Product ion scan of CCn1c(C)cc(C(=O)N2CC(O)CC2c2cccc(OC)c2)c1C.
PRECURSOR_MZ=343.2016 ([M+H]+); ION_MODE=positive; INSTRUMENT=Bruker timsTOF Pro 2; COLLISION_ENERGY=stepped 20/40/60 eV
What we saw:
- +++ (over 30%): 150.0920, 343.2019, 220.0974, 135.0809
- ++ (5 to 30%): 202.0868, 122.0604, 144.0574, 120.0573
CCS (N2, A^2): 185.3
